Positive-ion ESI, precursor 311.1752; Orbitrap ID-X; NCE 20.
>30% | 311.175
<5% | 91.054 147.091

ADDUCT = [M+H]+
FORMULA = C19H22N2O2
GROUPS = alcohol; benzene ring; imidazole
SMILES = Cc1cc2ncn(CC(O)COCc3ccccc3)c2cc1C
